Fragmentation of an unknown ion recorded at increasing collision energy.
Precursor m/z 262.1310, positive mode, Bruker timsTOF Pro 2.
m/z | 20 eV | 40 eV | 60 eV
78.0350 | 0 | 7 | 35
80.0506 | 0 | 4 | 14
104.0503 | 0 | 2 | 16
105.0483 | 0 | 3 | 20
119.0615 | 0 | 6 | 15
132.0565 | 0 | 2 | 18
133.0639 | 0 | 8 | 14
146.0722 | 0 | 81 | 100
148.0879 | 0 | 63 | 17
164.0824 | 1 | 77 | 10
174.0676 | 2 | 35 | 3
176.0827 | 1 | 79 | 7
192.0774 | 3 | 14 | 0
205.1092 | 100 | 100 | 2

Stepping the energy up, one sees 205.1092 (C10H13N4O+) lose its lead to 146.0722 (C8H8N3+).
Adduct: [M+H]+
Fragments: 205.1092 C10H13N4O+, 176.0827 C9H10N3O+, 174.0676 C9H8N3O+, 148.0879 C8H10N3+, 146.0722 C8H8N3+, 132.0565 C7H6N3+
Formula: C12H15N5O2
Smiles: CNC(=O)N(C)C(=O)c1cnc2c(c1)c(C)nn2C
